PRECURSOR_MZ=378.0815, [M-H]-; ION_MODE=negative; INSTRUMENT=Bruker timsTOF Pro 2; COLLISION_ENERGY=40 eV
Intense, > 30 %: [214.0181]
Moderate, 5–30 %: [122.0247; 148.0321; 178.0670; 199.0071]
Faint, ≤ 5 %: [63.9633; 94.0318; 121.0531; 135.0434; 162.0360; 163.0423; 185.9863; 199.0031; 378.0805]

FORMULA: C18H18FNO5S
SMILES: COc1cc2c(cc1F)CCC2NS(=O)(=O)c1ccc2c(c1)OCCO2
